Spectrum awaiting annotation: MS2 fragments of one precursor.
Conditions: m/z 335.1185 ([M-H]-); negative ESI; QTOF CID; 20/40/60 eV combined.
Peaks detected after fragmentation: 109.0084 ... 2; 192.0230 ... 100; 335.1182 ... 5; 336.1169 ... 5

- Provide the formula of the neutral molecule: C15H20N4O3S
- List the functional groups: alcohol, urea, furan
- 2D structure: CC(C)(C)C(CO)NC(=O)Nc1nnc(C=Cc2ccco2)s1
- Can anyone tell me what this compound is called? 1-{5-[2-(furan-2-yl)ethenyl]-1,3,4-thiadiazol-2-yl}-3-[(2S)-1-hydroxy-3,3-dimethylbutan-2-yl]urea
